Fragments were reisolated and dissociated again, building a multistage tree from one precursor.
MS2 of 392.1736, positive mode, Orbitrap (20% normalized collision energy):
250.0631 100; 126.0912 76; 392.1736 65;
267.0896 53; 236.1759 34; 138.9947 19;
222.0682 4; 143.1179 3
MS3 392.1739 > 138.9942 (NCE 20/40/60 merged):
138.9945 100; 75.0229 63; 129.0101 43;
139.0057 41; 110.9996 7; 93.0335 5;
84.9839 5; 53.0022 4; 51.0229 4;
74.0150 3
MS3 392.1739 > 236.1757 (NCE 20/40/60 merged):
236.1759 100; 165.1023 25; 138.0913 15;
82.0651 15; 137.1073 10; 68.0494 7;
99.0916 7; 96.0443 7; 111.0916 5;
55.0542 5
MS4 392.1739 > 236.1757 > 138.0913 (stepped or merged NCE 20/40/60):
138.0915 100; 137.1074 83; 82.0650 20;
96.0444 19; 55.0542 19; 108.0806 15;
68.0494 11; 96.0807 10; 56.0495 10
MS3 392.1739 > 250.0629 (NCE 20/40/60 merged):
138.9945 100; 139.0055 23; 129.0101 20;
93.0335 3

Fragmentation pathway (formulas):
C20H27ClN3O3+ -(C13H23N3O2)-> C7H4ClO+
C20H27ClN3O3+ -(C7H5ClO2)-> C13H22N3O+ -(C5H10N2)-> C8H12NO+
C20H27ClN3O3+ -(C7H14N2O)-> C13H13ClNO2+
ADDUCT	[M+H]+
FORMULA	C20H26ClN3O3
SMILES	c1cc(Cl)ccc1C(=O)N1CCCC(C(=O)NC2CC(=O)N(C(C)C)C2)C1
